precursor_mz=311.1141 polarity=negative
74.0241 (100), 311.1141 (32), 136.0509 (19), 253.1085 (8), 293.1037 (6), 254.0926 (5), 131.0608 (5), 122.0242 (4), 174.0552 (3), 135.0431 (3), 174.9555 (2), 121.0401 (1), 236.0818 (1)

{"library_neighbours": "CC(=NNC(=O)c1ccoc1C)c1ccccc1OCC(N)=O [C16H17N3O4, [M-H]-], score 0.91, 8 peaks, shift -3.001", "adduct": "[M-H]-", "candidate_formulas": "C15H20O7 (+1.5 ppm), C16H16N4O3 (-2.8 ppm), C16H19ClF2N2 (+2.9 ppm); 22 CHNOPSFCl formulas within 5 ppm", "formula": "C16H16N4O3", "neutral_losses": "H2O (water) to 293.1037", "smiles": "CC(=NNC(=O)c1cccnc1)c1ccccc1OCC(N)=O", "instrument": "Orbitrap ID-X", "collision_energy": "NCE 20%"}
